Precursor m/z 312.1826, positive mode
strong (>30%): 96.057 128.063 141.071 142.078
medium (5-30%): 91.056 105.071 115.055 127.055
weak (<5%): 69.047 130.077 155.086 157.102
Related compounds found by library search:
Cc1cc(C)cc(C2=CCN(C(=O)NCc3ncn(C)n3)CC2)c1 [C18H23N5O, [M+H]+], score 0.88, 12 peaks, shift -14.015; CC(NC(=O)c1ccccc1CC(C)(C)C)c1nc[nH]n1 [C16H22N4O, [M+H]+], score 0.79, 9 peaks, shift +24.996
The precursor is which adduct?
[M+H]+
Monoisotopic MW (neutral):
311.1746
Which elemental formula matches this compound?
C17H21N5O
Assign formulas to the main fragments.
142.078 C11H10+; 141.071 C11H9+; 96.057 C4H6N3+
Which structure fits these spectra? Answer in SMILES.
Cc1cccc(C2=CCN(C(=O)NCc3ncn(C)n3)CC2)c1
Which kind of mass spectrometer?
Bruker timsTOF Pro 2
Collision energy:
60 eV
Collision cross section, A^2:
183.3
